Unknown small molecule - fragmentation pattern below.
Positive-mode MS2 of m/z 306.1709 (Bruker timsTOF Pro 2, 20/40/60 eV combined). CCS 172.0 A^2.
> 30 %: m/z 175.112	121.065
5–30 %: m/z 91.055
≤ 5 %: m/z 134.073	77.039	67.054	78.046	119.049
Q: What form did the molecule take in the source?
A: [M+H]+
Q: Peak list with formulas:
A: 175.112 C12H15O+, 121.065 C8H9O+, 91.055 C7H7+
Q: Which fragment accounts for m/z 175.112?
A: C12H15O+
Q: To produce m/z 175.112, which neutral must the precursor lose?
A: C5H9NO3
Q: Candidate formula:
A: C17H23NO4
Q: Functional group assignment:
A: ester, amide, methoxy, benzene ring
Q: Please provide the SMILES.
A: COC(=O)C(C)NC(=O)C1(c2ccc(OC)cc2)CCCC1
